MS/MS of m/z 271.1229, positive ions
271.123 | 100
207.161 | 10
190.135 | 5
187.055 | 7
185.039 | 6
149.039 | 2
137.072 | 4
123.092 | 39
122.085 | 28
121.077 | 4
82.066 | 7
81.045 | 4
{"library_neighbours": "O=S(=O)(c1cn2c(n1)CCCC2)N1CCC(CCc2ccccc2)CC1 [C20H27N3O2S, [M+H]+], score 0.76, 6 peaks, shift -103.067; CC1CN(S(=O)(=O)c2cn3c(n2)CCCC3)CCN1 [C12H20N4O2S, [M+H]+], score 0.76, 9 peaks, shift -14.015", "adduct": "[M+H]+", "formula": "C11H18N4O2S", "precursor_ion": "C11H19N4O2S+", "fragments": "187.055 C7H11N2O2S+; 123.092 C7H11N2+; 122.085 C7H10N2+", "rdbe": "5", "smiles": "NC1CCN(S(=O)(=O)c2cn3c(n2)CCCC3)C1", "name": "(3R)-1-{5H,6H,7H,8H-imidazo[1,2-a]pyridine-2-sulfonyl}pyrrolidin-3-amine", "instrument": "Bruker timsTOF Pro 2", "collision_energy": "stepped 20/40/60 eV", "ccs": "158.4"}
